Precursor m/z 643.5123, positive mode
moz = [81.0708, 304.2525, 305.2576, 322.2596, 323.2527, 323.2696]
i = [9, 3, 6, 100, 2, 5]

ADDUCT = [2M+H]+
FORMULA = C17H31N5O
SMILES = CCn1nnc(C)c1CN1CCC(O)(CN2CCCCC2)CC1
INSTRUMENT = Bruker timsTOF Pro 2
COLLISION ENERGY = 40 eV
CCS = 267.9
